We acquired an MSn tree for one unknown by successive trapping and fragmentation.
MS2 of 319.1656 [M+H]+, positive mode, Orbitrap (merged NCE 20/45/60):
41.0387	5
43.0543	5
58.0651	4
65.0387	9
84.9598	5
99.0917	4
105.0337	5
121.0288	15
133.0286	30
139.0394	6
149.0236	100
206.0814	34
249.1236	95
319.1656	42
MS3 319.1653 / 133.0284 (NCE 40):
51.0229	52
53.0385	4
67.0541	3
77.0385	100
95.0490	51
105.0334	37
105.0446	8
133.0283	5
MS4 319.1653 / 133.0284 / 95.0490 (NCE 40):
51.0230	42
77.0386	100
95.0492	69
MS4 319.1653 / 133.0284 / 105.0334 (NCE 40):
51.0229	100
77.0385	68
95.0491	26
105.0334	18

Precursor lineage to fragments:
C17H23N2O4+, minus C9H18N2O2 gives C8H5O2+, minus CO gives C7H5O+
Question: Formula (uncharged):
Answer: C17H22N2O4
Question: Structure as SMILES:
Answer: CC(C)C(=O)N1CCCN(C(=O)c2cccc(C(=O)O)c2)CC1
